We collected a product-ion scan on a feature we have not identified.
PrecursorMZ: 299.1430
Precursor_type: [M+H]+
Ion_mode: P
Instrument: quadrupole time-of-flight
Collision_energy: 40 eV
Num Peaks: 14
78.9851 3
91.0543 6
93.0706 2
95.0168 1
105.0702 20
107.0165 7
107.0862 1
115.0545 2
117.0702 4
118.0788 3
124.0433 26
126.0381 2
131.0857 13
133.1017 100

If [M+H]+ is correct, the neutral compound is 299.1430 - 1.0073 = 298.1357 Da.
Formula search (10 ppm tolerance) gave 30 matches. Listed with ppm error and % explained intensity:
C14H20ClFN4 -1.1 ppm, 91%
C12H16F2N6O +1.2 ppm, 95%
C14H22N2O3S +2.0 ppm, 96%
C15H15FN6 +5.0 ppm, 91%
Candidates C14H22N2O3S and C12H16F2N6O share identical fragment coverage; final call C14H22N2O3S (+2.0 ppm, RDBE 5).
Subformula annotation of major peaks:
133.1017 C10H13+, loss of C4H10N2O3S
131.0857 C10H11+, loss of C4H12N2O3S
124.0433 C3H10NO2S+, loss of C11H13NO
107.0165 C3H7O2S+, loss of C11H16N2O
105.0702 C8H9+, loss of C6H14N2O3S
Substructures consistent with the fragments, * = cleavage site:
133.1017 *C(C)c1cccc(C)c1C
131.0857 *C(C)c1cccc(C)c1C
124.0433 *NCCS(C)(=O)=O
107.0165 *CCS(C)(=O)=O
Correct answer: C(=O)(NCCS(C)(=O)=O)NC(C)c1cccc(C)c1C with formula C14H22N2O3S
